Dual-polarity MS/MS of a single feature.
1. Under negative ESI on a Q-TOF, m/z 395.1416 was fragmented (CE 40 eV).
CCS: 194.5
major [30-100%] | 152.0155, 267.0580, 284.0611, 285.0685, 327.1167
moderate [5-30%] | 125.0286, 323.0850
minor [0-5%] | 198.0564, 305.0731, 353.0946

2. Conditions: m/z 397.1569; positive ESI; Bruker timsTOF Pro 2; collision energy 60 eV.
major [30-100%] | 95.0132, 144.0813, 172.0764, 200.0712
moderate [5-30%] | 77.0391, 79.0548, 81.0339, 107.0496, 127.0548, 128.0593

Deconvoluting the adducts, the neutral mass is 396.1489 from 395.1416 as [M-H]-; 396.1496 from 397.1569 as [M+H]+.
1. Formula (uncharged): C22H21FN2O4
2. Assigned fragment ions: from the [M-H]- precursor, 327.1167 C18H16FN2O3-, 285.0685 C15H10FN2O3-, 284.0611 C15H9FN2O3-, 267.0580 C15H8FN2O2-, 152.0155 C7H3FNO2-
3. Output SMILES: CCCOc1cc(F)ccc1NC(=O)c1ccc(C)c(NC(=O)c2ccco2)c1
